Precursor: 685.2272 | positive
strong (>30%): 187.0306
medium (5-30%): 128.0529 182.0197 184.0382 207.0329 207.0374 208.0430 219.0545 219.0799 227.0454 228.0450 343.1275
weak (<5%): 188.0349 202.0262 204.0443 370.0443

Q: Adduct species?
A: [2M+H]+
Q: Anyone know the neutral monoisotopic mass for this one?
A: 342.1104
Q: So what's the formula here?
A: C15H14F4N4O
Q: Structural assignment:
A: O=C(NC1CCCC1)c1nnn(-c2ccccc2F)c1C(F)(F)F
Q: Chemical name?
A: N-cyclopentyl-1-(2-fluorophenyl)-5-(trifluoromethyl)-1H-1,2,3-triazole-4-carboxamide
Q: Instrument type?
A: Bruker timsTOF Pro 2
Q: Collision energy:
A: 60 eV
Q: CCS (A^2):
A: 251.0
